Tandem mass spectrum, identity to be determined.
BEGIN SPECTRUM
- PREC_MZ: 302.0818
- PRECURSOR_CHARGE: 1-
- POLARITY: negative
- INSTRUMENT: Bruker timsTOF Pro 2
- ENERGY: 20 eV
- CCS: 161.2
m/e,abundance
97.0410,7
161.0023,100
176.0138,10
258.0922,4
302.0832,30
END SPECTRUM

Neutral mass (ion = [M-H]-): 302.0818 + 1.0073 = 303.0891 Da.
Accurate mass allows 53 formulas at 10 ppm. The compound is C11H17N3O5S (+0.6 ppm, 5 rings plus double bonds).
Assigned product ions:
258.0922 C10H16N3O3S-, loss of carbon dioxide (CO2)
176.0138 C4H6N3O3S-, loss of C7H10O2
161.0023 C4H5N2O3S-, loss of C7H11NO2
97.0410 C4H5N2O-, loss of C7H11NO4S
Structure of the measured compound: 1-[(3-amino-5-methyl-1,2-oxazol-4-yl)sulfonyl]-2-ethylpyrrolidine-2-carboxylic acid, C11H17N3O5S, N1(S(=O)(=O)c2c(N)noc2C)CCCC1(CC)C(=O)O.
